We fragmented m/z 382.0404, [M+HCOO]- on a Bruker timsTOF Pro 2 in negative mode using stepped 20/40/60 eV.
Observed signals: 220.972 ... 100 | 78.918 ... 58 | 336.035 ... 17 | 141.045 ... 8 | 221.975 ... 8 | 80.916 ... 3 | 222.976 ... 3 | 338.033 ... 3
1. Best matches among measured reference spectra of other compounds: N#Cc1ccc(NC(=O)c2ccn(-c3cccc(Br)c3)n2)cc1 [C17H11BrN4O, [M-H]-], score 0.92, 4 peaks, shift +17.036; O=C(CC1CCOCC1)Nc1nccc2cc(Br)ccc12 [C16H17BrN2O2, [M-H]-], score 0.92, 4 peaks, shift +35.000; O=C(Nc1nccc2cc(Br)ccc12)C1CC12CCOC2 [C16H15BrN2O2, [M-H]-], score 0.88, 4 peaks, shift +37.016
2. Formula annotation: C14H16BrN3O2
3. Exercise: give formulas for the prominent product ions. 336.035 C14H15BrN3O2-; 220.972 C9H6BrN2-; 78.918 Br-
4. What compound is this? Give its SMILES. CC1OCCN(Cc2ccc(C#N)cc2Br)C1C(N)=O
